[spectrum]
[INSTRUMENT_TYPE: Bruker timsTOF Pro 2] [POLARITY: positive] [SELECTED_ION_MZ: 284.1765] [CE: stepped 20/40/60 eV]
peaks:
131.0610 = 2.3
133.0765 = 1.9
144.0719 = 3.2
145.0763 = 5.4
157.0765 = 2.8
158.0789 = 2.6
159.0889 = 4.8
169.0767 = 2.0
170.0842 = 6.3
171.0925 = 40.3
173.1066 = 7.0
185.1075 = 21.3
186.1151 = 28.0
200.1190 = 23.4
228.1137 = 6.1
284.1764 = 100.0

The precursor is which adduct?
[M+H]+
Which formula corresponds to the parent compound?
C17H21N3O
Any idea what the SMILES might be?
Cn1c(C2CC2)nc2cc(CNC(=O)CC3CC3)ccc21
